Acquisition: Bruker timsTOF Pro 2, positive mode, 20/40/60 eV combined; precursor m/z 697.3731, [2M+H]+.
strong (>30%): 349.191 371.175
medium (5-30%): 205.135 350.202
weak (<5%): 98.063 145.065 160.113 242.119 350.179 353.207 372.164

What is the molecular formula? C22H24N2O2. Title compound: N-methyl-N-phenyl-1-(2-phenylcyclopropanecarbonyl)pyrrolidine-3-carboxamide. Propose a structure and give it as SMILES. CN(C(=O)C1CCN(C(=O)C2CC2c2ccccc2)C1)c1ccccc1.
